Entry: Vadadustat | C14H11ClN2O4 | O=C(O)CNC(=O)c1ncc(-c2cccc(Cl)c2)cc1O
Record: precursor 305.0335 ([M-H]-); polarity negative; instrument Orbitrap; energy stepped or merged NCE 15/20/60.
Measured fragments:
# mz | Height | ion
168.0450 | 0.10 | C11H6NO-
204.0213 | 0.10 | C11H7ClNO-
261.0423 | 1.00 | 
305.0321 | 0.13 | C14H10ClN2O4-
